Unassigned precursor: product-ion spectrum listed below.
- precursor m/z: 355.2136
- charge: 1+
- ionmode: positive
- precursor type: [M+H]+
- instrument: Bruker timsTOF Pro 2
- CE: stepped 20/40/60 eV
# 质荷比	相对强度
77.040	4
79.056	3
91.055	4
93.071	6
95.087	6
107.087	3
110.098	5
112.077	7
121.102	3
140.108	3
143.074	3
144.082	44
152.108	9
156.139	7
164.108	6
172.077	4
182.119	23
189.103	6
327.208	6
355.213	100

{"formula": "C20H26N4O2", "smiles": "Cc1c(CC(=O)N2CCC3(CCOCC3)C2C)nnn1-c1ccccc1"}
